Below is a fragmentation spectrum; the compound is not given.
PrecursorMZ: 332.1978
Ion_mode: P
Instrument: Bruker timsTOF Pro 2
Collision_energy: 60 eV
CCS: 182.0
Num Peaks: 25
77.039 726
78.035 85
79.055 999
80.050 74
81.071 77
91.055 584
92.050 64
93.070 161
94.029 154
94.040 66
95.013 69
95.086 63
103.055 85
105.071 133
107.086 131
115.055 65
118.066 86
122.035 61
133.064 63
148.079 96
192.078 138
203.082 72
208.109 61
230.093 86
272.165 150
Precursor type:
[M+H]+
What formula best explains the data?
C18H25N3O3
Putative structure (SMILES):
COC(=O)c1ccc(N2CC(C)(C)OC3(CC4CCC3C4)C2)nn1
